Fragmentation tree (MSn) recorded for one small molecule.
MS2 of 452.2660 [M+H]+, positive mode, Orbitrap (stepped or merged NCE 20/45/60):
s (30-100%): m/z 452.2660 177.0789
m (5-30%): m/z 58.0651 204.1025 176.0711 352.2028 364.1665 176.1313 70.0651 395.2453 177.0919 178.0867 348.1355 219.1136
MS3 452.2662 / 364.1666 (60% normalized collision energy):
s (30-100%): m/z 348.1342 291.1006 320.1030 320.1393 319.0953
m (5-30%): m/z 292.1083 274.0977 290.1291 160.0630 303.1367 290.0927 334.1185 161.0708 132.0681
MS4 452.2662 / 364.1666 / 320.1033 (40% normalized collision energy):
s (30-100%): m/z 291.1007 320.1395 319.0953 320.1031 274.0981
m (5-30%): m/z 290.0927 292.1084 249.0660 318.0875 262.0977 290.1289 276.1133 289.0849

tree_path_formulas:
C25H34N5O3+, minus C4H12N2 gives C21H22N3O3+, minus C3H8 gives C18H14N3O3+
Write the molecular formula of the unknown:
C25H33N5O3
Molecule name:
(rac)-BAY1238097
Tentative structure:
CNC(=O)N1N=C(c2ccc(N3CCN(C)CC3)cc2)c2cc(OC)c(OC)cc2CC1C
